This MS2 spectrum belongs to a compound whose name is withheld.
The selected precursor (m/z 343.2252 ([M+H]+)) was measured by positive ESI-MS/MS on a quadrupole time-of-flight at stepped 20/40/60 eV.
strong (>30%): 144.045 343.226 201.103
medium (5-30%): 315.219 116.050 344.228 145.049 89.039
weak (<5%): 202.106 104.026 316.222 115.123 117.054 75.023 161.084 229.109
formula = C18H26N6O
smiles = CN1CCCN(CCCNC(=O)c2ccc(-n3ccnn3)cc2)CC1
name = N-[3-(4-methyl-1,4-diazepan-1-yl)propyl]-4-(1H-1,2,3-triazol-1-yl)benzamide
